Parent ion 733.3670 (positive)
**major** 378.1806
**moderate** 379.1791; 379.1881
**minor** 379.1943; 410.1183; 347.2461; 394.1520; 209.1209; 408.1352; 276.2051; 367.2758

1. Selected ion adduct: [2M+Na]+
2. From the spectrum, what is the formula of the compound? C20H25N3O3
3. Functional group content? amide, alcohol, benzene ring, imidazole
4. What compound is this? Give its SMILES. c1(C2OCCC2C(=O)N(C)CC2CC(O)C2)nccn1-c1ccccc1
5. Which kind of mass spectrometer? Bruker timsTOF Pro 2
6. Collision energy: 40 eV
7. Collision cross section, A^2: 268.2
